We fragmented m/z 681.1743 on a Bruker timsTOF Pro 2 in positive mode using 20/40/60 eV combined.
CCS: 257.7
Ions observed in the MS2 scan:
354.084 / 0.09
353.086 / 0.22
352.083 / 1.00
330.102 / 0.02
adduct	[2M+Na]+
formula	C14H19NO6S
